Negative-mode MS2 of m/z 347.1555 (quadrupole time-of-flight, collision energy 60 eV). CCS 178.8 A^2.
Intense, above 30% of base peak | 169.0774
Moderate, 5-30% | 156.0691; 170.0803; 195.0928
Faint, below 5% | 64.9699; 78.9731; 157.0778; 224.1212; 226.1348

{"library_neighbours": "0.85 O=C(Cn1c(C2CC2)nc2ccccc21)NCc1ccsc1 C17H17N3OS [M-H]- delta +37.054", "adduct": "[M-H]-", "formula": "C17H24N4O2S", "smiles": "CCN(C)S(=O)(=O)N1CCCC(c2nc(-c3ccccc3)c[nH]2)C1"}
